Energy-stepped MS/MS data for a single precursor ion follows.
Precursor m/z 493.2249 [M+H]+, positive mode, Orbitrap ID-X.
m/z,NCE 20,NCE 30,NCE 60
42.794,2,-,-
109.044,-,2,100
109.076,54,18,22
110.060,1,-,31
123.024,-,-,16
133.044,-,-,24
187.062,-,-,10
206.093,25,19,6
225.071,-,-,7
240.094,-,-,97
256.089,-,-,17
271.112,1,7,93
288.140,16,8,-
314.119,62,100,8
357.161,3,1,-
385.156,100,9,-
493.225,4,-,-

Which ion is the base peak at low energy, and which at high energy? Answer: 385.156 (C21H22FN2O4+) and 109.044 (C7H6F+), respectively.
1. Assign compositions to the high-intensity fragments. 385.156 C21H22FN2O4+; 314.119 C18H17FNO3+; 288.140 C17H19FNO2+; 271.112 C17H16FO2+; 206.093 C10H12N3O2+; 133.044 C9H6F+; 109.076 C6H9N2+; 109.044 C7H6F+
2. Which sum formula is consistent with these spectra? C27H29FN4O4
3. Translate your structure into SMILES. COc1cc2c(cc1OC)C(c1ccc(F)cc1)N(C(=O)NC(C)C(=O)NCc1ccccn1)CC2
